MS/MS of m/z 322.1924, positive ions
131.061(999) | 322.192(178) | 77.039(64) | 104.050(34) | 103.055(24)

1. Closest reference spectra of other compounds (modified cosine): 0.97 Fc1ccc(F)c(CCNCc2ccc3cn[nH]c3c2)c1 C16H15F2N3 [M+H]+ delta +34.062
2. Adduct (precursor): [M+H]+
3. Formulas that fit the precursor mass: C12H25ClFN7 (+2.3 ppm), C20H23N3O (+3.1 ppm), C14H25F2N3O3 (-4.0 ppm), C10H21F2N9O (+4.4 ppm); 16 CHNOPSFCl formulas within 10 ppm
4. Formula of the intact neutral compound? C20H23N3O
5. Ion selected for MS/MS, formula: C20H24N3O+
6. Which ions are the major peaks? 131.061 C8H7N2+, 77.039 C6H5+
7. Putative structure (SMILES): c1ccc(C2(CNCc3cccc4cn[nH]c34)CCOCC2)cc1
8. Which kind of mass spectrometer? Bruker timsTOF Pro 2
9. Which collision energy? stepped 20/40/60 eV
10. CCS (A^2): 178.0
